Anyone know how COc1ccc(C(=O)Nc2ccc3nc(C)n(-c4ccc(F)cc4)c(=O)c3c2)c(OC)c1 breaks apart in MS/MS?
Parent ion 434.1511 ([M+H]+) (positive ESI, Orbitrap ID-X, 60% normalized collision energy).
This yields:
MZ | Intensity (%) | ion
:-: | :-: | :-:
136.0554 | 60 | 
151.0386 | 14 | C8H7O3+
165.0544 | 66 | C9H9O3+
256.0843 | 11 | 
269.0959 | 100 | 
271.0880 | 14 | 
296.0832 | 57 | C16H11FN3O2+
418.1202 | 21 | C23H17FN3O4+
